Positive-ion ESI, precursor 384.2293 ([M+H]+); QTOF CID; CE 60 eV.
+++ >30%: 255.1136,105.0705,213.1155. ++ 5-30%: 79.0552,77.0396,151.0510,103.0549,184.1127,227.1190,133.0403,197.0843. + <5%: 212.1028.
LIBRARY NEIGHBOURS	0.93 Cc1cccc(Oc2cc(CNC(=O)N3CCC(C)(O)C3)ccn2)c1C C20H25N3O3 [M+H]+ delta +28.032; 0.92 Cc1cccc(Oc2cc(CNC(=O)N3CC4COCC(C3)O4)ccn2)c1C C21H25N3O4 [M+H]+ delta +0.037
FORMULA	C22H29N3O3
DIAGNOSTIC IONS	77.0396 = phenyl
NAME	rac-(2R,7S)-N-{[2-(2,3-dimethylphenoxy)pyridin-4-yl]methyl}-2,7-dimethyl-1,4-oxazepane-4-carboxamide
SMILES	Cc1cccc(Oc2cc(CNC(=O)N3CCC(C)OC(C)C3)ccn2)c1C
